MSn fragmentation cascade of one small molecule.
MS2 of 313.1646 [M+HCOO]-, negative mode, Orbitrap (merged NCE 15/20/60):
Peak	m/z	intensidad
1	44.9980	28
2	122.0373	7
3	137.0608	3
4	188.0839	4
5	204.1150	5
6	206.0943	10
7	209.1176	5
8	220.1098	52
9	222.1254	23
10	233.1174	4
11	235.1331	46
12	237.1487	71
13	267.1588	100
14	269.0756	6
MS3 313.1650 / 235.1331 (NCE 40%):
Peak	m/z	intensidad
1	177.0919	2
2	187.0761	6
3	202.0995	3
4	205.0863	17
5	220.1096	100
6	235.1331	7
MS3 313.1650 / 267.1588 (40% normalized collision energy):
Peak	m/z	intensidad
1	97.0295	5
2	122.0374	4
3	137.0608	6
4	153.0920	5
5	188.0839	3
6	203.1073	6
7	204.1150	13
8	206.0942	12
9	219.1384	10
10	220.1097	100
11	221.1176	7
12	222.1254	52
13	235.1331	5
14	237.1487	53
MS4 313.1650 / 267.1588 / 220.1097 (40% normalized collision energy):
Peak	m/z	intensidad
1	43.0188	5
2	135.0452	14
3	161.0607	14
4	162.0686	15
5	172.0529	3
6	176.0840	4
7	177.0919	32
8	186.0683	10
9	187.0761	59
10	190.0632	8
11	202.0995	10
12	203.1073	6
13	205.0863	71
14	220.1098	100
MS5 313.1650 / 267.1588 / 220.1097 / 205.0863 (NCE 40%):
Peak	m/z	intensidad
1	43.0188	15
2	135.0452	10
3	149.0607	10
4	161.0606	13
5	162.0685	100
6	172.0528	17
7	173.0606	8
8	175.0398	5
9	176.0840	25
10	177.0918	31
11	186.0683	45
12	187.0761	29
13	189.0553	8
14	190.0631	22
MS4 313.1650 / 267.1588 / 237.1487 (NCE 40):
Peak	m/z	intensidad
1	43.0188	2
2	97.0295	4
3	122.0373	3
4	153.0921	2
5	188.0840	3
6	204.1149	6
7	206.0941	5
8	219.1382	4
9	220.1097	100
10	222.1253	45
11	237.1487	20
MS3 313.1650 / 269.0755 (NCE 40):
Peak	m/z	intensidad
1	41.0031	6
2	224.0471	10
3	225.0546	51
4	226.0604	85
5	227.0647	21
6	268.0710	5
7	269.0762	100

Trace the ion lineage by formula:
C16H25O6-, minus C2H6O3 gives C14H19O3-
C16H25O6-, minus CH2O2 gives C15H23O4-, minus C2H7O gives C13H16O3-, minus CH3 gives C12H13O3-
C16H25O6-, minus CH2O2 gives C15H23O4-, minus CH2O gives C14H21O3-
Question: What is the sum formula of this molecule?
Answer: C15H24O4
Question: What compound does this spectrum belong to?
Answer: Ustusol b
Question: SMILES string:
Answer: CC1=CC(=O)C2C(C)(C)CC(O)CC2(C)C1(O)CO
